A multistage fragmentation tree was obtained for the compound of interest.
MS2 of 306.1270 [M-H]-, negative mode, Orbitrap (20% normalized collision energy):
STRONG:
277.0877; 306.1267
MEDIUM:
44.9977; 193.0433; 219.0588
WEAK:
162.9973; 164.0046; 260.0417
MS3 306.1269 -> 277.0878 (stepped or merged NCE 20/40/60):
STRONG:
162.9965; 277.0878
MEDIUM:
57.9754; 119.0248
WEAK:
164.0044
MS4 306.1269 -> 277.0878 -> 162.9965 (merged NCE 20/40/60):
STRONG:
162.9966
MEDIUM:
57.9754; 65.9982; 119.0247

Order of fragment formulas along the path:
C15H20N3O2S- -(C2H5)-> C13H15N3O2S- -(C6H12NO)-> C7H3N2OS-
Question: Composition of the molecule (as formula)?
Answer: C15H21N3O2S
Question: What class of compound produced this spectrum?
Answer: Organoheterocyclic compounds / Benzimidazoles
Question: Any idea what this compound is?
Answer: Fabomotizole
Question: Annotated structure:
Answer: CCOc1ccc2nc(SCCN3CCOCC3)[nH]c2c1
